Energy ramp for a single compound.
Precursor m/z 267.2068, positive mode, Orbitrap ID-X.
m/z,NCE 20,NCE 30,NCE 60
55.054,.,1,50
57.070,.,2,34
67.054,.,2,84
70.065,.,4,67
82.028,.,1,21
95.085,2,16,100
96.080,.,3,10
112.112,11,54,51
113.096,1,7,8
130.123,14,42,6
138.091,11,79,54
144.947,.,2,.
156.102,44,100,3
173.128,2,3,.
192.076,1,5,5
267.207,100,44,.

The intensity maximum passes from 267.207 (C15H27N2O2+) at low energy to 95.085 (C7H11+) at high energy.
- Which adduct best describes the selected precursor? [M+H]+
- Which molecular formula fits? C15H26N2O2
- Deduced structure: CC1(C)CN(C(=O)NCC2=CCCCC2)CCC1O
- Chemical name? N-[(cyclohex-1-en-1-yl)methyl]-4-hydroxy-3,3-dimethylpiperidine-1-carboxamide
